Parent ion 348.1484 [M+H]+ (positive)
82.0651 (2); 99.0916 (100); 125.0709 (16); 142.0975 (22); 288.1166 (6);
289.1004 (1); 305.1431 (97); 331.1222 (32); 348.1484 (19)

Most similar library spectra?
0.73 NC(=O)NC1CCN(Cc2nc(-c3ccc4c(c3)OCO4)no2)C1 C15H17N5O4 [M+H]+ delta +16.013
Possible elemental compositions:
C15H23ClFN3O3 (-0.2 ppm), C16H21N5O2S (-1.4 ppm), C16H18F5N3 (-2.8 ppm), C10H26ClN5O4S (+5.0 ppm); 31 CHNOPSFCl formulas within 5 ppm
Molecular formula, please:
C16H21N5O2S
Interpreted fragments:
331.1222 C16H19N4O2S+; 305.1431 C15H21N4OS+; 142.0975 C6H12N3O+; 125.0709 C6H9N2O+; 99.0916 C5H11N2+
Number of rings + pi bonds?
9
Substructures:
amide; tertiary amine; nitrile; urea; pyrrolidine; thiophene
Propose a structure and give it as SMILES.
N#Cc1c(NC(=O)CN2CCC(NC(N)=O)C2)sc2c1CCCC2
Instrument:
Orbitrap ID-X
Which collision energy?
NCE 20%
